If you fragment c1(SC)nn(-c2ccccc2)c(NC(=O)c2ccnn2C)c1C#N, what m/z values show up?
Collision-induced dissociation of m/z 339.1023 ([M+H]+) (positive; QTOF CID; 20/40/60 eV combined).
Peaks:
Abundant: 109.040 [C5H5N2O+],339.103 [C16H15N6OS+]
Less abundant: 83.061 [C4H7N2+],257.050 [C12H9N4OS+]
Low abundance: 232.055 [C11H10N3OS+]
